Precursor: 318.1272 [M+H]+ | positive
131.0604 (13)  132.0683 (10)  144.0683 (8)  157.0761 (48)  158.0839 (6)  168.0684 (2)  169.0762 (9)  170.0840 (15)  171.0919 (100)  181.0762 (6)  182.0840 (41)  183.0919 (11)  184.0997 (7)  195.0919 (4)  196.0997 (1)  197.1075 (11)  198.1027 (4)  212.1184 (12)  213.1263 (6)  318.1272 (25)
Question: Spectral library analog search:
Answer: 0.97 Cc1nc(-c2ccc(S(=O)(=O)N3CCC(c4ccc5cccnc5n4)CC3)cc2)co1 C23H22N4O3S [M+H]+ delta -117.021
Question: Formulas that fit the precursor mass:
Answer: C16H19N3O2S (+0.4 ppm), C10H25Cl2N5S (-2.7 ppm), C11H20ClN7S (+3.1 ppm), C13H17F6NO (-4.8 ppm); 24 CHNOPSFCl formulas within 5 ppm
Question: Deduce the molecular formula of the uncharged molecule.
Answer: C16H19N3O2S
Question: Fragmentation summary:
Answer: 182.0840 C12H10N2+; 171.0919 C11H11N2+; 157.0761 C10H9N2+
Question: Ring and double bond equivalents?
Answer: 9
Question: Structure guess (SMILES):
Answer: O=S(=O)(C1CC1)N1CCC(c2ccc3cccnc3n2)CC1
Question: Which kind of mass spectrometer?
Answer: Orbitrap ID-X
Question: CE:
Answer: NCE 45%
